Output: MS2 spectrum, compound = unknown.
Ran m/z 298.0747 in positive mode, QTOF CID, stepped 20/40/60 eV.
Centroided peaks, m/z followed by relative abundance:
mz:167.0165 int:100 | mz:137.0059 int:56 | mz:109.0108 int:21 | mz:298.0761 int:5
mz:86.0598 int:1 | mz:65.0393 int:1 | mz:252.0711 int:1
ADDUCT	[M+H]+
FRAGMENTS	167.0165 C8H7O2S+, 137.0059 C7H5OS+, 109.0108 C6H5S+
FORMULA	C13H15NO5S
SMILES	C(=O)(c1cc2c(s1)CCOC2)N1CCOC(C(=O)O)C1
